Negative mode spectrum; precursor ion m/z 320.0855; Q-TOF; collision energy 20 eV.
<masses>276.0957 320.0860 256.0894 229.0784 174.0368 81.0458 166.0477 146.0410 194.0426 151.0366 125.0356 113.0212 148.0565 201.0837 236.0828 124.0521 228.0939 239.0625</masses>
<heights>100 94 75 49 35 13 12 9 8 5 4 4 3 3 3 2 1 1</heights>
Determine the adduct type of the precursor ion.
[M-H]-
Candidate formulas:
C15H13F2N3O3 (+0.9 ppm), C17H17ClFNO2 (-1.3 ppm), C8H20ClN3O8 (-3.5 ppm), C10H14ClF2N7O (+3.5 ppm), C11H19ClF3NO4 (-8.4 ppm); 64 CHNOPSFCl formulas within 10 ppm
Based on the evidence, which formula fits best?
C15H13F2N3O3
Interpreted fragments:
276.0957 C14H12F2N3O-; 256.0894 C14H11FN3O-; 194.0426 C10H6F2NO-; 166.0477 C9H6F2N-; 151.0366 C9H5F2-; 146.0410 C9H5FN-; 125.0356 C5H5N2O2-; 81.0458 C4H5N2-
Annotated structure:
Cn1ncc(C(=O)O)c1C(=O)NC1CC1c1cccc(F)c1F
